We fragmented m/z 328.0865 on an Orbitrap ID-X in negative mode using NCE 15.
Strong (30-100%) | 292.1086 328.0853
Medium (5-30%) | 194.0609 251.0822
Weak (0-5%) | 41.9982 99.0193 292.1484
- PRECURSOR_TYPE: [M+Cl]-
- Formula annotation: C14H16FN3O3
- Compound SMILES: Cc1nocc1NC(=O)NCC(C)(O)c1ccc(F)cc1
